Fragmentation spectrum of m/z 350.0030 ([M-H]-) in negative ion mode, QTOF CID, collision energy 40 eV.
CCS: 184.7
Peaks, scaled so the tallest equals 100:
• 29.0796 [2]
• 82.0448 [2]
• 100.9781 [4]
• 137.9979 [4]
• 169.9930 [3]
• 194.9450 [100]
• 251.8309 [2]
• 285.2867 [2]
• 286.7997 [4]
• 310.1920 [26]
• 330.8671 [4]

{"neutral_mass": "351.0106", "formula": "C15H14BrNO4", "groups": "carboxylic acid; amide; benzene ring; piperidine; furan; aryl bromide", "smiles": "O=C(O)C1CCCN(C(=O)c2cc3cccc(Br)c3o2)C1", "name": "1-(7-bromo-1-benzofuran-2-carbonyl)piperidine-3-carboxylic acid"}
